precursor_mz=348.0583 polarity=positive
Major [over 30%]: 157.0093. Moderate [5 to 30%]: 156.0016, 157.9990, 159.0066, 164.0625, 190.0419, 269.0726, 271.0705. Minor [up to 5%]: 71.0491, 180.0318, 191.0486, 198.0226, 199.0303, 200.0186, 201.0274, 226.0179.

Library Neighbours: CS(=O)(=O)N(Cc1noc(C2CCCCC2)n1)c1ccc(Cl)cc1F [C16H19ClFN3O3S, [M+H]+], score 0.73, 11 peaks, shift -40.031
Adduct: [M+H]+
Candidate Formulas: C15H19Cl2NO2S (-1.0 ppm), C13H15ClFN3O3S (+1.0 ppm), C13H18Cl2F3NS (+6.1 ppm); 108 CHNOPSFCl formulas within 10 ppm
Formula: C13H15ClFN3O3S
Precursor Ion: C13H16ClFN3O3S+
Fragments: 198.0226 C8H6ClFN3+; 156.0016 C7H4ClFN+
Smiles: CCCc1nc(CN(c2ccc(Cl)cc2F)S(C)(=O)=O)no1
Instrument: Bruker timsTOF Pro 2
Collision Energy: 40 eV
Ccs: 172.6
